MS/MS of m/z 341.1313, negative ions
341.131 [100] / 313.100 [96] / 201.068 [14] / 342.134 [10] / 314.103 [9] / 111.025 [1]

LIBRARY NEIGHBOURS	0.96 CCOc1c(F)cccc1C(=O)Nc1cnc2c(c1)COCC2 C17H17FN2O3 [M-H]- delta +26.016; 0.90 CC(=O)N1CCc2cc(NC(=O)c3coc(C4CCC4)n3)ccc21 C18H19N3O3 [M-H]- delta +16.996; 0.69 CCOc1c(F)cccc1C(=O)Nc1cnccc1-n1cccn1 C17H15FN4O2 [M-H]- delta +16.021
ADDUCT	[M-H]-
NEUTRAL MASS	342.1380
FORMULA	C19H19FN2O3
FRAGMENTS	313.100 C17H14FN2O3-
SMILES	CCOc1c(F)cccc1C(=O)Nc1ccc2c(c1)CCCC(=O)N2
INSTRUMENT	Bruker timsTOF Pro 2
COLLISION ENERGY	20 eV
CCS	186.6
